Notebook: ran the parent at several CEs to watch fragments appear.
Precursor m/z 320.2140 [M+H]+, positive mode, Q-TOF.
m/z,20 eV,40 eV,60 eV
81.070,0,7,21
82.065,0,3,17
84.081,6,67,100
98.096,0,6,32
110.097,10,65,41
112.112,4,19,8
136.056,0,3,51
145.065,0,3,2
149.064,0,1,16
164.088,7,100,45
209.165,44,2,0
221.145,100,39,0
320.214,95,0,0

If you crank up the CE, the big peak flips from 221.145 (C13H18FN2+) to 84.081 (C5H10N+).
Fragments: 221.145 C13H18FN2+; 209.165 C12H21N2O+; 164.088 C10H11FN+; 149.064 C9H8FN+; 136.056 C8H7FN+; 112.112 C7H14N+; 110.097 C7H12N+; 98.096 C6H12N+
Formula: C18H26FN3O
Smiles: N1(C(C)C(=O)N2CCCC2)CCC(Nc2ccccc2F)CC1
Name: 2-{4-[(2-fluorophenyl)amino]piperidin-1-yl}-1-(pyrrolidin-1-yl)propan-1-one
